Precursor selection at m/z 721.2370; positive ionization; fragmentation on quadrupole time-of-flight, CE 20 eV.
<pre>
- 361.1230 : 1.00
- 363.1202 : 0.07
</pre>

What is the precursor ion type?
[2M+H]+
Q: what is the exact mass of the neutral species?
360.1144
Provide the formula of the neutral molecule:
C18H20N2O4S
How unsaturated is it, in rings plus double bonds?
10
